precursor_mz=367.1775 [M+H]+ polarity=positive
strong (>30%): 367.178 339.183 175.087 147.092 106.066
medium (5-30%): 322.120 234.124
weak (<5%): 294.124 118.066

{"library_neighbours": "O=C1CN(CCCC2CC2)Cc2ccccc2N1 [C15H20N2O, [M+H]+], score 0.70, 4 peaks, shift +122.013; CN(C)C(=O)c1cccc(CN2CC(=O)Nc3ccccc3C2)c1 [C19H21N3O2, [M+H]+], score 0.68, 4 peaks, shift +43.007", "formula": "C20H22N4O3", "groups": "amide, lactam, tertiary amine, benzene ring", "smiles": "CN(C)C(=O)c1cccc(NC(=O)CN2CC(=O)Nc3ccccc3C2)c1", "instrument": "Bruker timsTOF Pro 2", "collision_energy": "20 eV", "ccs": "184.7"}
